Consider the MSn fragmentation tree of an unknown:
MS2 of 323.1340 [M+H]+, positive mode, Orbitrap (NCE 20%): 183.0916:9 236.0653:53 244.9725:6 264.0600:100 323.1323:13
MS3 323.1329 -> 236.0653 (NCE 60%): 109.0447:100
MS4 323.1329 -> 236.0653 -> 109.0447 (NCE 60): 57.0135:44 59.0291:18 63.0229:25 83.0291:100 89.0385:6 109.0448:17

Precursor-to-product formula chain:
C15H20FN4OS+ -(C4H9NO)-> C11H11FN3S+ -(C4H5N3S)-> C7H6F+
1. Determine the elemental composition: C15H19FN4OS
2. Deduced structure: CC(C)NC(=O)CN(C)c1nnc(Cc2ccc(F)cc2)s1
3. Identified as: 2-({5-[(4-fluorophenyl)methyl]-1,3,4-thiadiazol-2-yl}(methyl)amino)-N-(propan-2-yl)acetamide
